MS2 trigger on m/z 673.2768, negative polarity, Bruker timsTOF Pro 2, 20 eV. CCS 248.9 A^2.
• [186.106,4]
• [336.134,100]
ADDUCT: [2M-H]-
NEUTRAL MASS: 337.1426
FORMULA: C19H19N3O3
PRECURSOR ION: C38H37N6O6-
FRAGMENTS: 336.134 C19H18N3O3-
GROUPS: amide, phenol, benzene ring
SMILES: c1cc(C)c(O)cc1C(=O)NC(Cc1nc(C)no1)c1ccccc1
